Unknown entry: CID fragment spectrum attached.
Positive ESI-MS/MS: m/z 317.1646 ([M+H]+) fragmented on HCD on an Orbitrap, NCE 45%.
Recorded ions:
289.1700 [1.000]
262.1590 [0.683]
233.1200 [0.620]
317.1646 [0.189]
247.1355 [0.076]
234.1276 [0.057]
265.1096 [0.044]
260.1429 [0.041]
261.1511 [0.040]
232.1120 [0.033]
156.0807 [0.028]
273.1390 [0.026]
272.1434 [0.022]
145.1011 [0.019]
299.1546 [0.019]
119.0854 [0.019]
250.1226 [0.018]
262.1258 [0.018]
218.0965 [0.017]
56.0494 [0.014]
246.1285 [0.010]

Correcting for [M+H]+, the parent compound comes out at 317.1646 - 1.0073 = 316.1573 Da.
Accurate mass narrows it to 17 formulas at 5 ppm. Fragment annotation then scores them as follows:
C13H21F5N2O -0.3 ppm, 95%
C11H18F2N8O +0.5 ppm, 96%
C21H20N2O -0.8 ppm, 97%
Top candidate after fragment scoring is C21H20N2O at -0.8 ppm with RDBE 13.
Given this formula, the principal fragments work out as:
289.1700 C20H21N2+, loss of carbon monoxide (CO)
234.1276 C17H16N+, loss of C4H5NO
233.1200 C17H15N+, loss of C4H6NO
232.1120 C17H14N+, loss of C4H7NO
Record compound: N-cyclopropyl-2-(2,4-dimethylphenyl)quinoline-4-carboxamide [C21H20N2O] O=C(NC1CC1)c1cc(-c2ccc(C)cc2C)nc2ccccc12
